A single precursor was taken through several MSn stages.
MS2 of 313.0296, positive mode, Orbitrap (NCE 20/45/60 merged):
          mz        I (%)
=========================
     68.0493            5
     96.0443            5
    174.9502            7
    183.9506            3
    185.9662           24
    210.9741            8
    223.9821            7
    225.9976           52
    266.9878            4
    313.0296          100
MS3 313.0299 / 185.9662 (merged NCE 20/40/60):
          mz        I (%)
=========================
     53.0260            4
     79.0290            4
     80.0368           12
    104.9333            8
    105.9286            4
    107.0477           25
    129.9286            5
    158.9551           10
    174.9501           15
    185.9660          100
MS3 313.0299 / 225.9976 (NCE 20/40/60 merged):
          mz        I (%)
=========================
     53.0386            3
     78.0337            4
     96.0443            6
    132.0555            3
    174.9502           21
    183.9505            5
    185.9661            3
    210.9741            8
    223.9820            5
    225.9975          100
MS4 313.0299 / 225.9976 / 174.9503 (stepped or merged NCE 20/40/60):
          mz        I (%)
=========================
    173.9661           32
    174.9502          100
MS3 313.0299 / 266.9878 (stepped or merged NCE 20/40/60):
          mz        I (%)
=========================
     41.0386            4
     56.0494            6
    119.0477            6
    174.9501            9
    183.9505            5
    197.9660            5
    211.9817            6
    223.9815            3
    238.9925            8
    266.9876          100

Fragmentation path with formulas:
C11H14BrN4O2+, minus C6H9NO2 gives C5H5BrN3+
C11H14BrN4O2+, minus C3H5NO2 gives C8H9BrN3+
C11H14BrN4O2+, minus C2H6O gives C9H8BrN4O+
adduct	[M+H]+
formula	C11H13BrN4O2
smiles	O=C1OCCN1C1CCN(c2ncc(Br)cn2)C1
